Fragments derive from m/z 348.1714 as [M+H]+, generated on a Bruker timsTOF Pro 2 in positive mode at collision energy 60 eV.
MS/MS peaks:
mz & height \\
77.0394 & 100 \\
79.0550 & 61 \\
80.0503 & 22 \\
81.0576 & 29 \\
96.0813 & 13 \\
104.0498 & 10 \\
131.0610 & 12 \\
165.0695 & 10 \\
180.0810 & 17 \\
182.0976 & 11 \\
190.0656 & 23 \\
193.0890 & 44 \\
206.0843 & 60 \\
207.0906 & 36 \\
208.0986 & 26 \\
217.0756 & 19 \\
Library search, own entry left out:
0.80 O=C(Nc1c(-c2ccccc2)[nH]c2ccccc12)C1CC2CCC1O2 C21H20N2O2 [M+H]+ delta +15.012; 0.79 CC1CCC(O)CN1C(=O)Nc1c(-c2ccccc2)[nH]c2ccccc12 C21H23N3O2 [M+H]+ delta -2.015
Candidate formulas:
C21H21N3O2 (+2.2 ppm), C13H22F5N3O2 (+2.6 ppm), C20H26ClNO2 (-3.1 ppm), C14H18FN9O (+6.6 ppm), C12H24F3N3O5 (-7.7 ppm); 52 CHNOPSFCl formulas within 10 ppm
What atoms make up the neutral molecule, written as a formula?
C21H21N3O2
Is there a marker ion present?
77.0394 = phenyl
Which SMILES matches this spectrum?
N1(C(=O)Nc2c(-c3ccccc3)[nH]c3ccccc23)CC2C(CO)C2C1
